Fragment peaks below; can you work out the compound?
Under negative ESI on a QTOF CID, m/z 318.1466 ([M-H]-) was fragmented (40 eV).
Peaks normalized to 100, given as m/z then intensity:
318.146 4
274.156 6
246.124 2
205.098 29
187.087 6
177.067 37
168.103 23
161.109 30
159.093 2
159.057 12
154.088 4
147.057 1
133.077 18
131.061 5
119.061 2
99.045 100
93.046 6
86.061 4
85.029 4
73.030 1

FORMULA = C16H21N3O4
SMILES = O=C(O)c1cccc(N2CCCC(C(=O)N3CCOCC3)C2)n1
